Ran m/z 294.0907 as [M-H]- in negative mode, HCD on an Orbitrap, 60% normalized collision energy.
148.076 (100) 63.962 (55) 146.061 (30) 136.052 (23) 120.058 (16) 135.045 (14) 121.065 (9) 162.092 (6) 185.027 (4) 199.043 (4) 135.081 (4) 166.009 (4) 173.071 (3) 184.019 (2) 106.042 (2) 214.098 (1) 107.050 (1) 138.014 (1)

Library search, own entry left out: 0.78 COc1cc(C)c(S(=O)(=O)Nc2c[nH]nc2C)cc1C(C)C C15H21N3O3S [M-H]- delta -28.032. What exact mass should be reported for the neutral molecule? 295.0991. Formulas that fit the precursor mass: C11H19F2N3S2 (-2.9 ppm), C13H17N3O3S (-3.7 ppm), C11H11F2N7O (-4.5 ppm), C11H16F3N3OS (+4.6 ppm); 17 CHNOPSFCl formulas within 5 ppm. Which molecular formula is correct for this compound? C13H17N3O3S. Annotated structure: COc1cc(C)c(S(=O)(=O)Nc2cn[nH]c2C)cc1C.
